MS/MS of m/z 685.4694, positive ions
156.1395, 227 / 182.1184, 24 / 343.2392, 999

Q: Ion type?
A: [2M+H]+
Q: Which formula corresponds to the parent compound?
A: C21H30N2O2
Q: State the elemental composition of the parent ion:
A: C42H61N4O4+
Q: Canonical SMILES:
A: COCC1(C2CCC2)CN(C(=O)NC2CC(c3ccccc3C)C2)C1
Q: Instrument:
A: Bruker timsTOF Pro 2
Q: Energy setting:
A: 40 eV
Q: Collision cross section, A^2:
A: 277.6
